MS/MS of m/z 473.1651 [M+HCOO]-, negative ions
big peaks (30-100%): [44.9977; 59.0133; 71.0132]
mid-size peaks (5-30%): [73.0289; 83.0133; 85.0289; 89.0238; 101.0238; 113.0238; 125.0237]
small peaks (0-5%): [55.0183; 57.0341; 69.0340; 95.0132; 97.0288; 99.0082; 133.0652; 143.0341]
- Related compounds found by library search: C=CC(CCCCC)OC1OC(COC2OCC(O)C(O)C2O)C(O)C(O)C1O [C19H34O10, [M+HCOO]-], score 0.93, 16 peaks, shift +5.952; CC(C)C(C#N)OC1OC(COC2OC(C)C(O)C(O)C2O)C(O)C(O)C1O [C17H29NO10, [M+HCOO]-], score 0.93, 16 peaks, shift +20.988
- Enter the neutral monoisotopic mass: 428.1682
- Possible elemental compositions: C15H33N4O4PS2 (-2.8 ppm), C16H24N6O8 (+3.1 ppm), C20H28O10 (-3.2 ppm); 92 CHNOPSFCl formulas within 5 ppm
- Best-fit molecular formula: C20H28O10
- Give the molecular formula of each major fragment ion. 71.0132 C3H3O2-, 59.0133 C2H3O2-, 44.9977 CHO2-
- Note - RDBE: 7
- What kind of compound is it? Lipids and lipid-like molecules > Fatty Acyls > Fatty acyl glycosides
- What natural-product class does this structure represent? Shikimates and Phenylpropanoids / Phenylpropanoids (C6-C3) / Cinnamic acids and derivatives
- Compound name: Rosarin
- SMILES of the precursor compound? OCC1OC(OCC2OC(OCC=Cc3ccccc3)C(O)C(O)C2O)C(O)C1O
- Which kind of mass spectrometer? Orbitrap ID-X
- Energy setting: NCE 60%
